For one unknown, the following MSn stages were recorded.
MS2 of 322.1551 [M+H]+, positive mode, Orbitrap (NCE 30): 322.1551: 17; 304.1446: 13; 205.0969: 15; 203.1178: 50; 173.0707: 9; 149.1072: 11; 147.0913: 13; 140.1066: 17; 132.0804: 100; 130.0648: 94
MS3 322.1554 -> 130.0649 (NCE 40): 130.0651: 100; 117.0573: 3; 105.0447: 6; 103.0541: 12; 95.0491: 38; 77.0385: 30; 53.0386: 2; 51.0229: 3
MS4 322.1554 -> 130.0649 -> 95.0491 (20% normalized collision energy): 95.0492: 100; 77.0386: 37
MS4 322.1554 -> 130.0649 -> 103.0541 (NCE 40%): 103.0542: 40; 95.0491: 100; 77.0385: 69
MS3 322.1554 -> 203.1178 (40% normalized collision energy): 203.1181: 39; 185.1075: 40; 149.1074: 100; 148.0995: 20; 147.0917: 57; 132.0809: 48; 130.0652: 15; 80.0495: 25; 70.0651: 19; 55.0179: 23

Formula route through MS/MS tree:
C19H20N3O2+ -(C10H12N2O2)-> C9H8N+ -(CHN)-> C8H7+
C19H20N3O2+ -(C7H5NO)-> C12H15N2O+
1. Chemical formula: C19H19N3O2
2. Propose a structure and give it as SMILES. O=C(C1CC(c2ccccc2)=NO1)N1CCCC1c1cccnc1
